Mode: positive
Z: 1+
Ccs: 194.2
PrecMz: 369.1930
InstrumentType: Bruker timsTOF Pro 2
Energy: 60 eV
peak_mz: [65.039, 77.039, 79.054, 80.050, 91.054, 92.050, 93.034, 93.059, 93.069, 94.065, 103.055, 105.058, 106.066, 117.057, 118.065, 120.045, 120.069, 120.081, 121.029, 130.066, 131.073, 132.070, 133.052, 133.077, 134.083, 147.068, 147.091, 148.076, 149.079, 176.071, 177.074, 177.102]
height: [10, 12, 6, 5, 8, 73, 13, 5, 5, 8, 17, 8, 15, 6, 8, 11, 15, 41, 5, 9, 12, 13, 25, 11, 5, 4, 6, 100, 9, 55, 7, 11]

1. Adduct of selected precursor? [M+H]+
2. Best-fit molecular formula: C20H24N4O3
3. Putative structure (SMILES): c1(N2CCOCC2)cccc(CNC(=O)c2cccc(NC(=O)CC)c2)n1
4. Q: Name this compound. N-{[6-(morpholin-4-yl)pyridin-2-yl]methyl}-3-propanamidobenzamide
